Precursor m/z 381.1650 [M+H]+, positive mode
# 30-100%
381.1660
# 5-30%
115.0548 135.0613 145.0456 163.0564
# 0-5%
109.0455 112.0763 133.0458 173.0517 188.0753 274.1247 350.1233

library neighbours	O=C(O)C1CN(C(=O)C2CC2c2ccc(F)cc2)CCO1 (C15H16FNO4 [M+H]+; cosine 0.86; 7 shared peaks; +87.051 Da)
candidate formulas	C12H25FN8OS2 (+0.1 ppm), C19H25FN2O3S (+1.9 ppm), C21H23F3O3 (-5.8 ppm), C10H25FN4O10 (+5.9 ppm); 104 CHNOPSFCl formulas within 10 ppm
formula	C19H25FN2O3S
smiles	CN=S1(=O)CCC2(CC1)CN(C(=O)C1CC1c1cccc(F)c1)CCO2
instrument	Bruker timsTOF Pro 2
collision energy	stepped 20/40/60 eV
ccs	194.4
